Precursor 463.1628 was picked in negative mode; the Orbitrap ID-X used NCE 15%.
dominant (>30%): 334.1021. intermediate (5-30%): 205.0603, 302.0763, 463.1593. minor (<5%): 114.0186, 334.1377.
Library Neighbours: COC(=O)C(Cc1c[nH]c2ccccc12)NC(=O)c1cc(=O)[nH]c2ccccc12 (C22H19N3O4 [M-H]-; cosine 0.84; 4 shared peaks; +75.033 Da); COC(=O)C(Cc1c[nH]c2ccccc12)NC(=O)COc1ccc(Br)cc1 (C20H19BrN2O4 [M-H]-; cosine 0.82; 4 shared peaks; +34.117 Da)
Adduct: [M-H]-
Neutral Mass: 464.1696
Candidate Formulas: C24H24N4O6 (+1.1 ppm), C20H33Cl2F3O4 (-1.6 ppm), C15H29N8O5PS (-4.0 ppm); 139 CHNOPSFCl formulas within 5 ppm
Formula: C24H24N4O6
Class: Organic acids and derivatives > Carboxylic acids and derivatives
Smiles: O=C(Cn1cnc2cc(OC)c(OC)cc2c1=O)NC(Cc1c[nH]c2ccccc12)C(=O)OC
